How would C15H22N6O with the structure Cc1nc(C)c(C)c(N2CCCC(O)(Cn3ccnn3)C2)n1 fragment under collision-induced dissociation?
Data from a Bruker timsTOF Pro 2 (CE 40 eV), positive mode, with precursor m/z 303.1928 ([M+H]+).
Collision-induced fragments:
big peaks, above 30% of base peak: m/z 220.1447 [C12H18N3O+] / 218.1657 [C13H20N3+] / 178.1342 [C10H16N3+] / 164.1187 [C9H14N3+] / 150.1029 [C8H12N3+] / 137.1064 / 122.0840 [C7H10N2+]
mid-size peaks, 5-30%: m/z 216.1496 [C13H18N3+] / 176.1181 [C10H14N3+] / 138.1049 / 136.0996 [C8H12N2+] / 121.0765 [C7H9N2+]
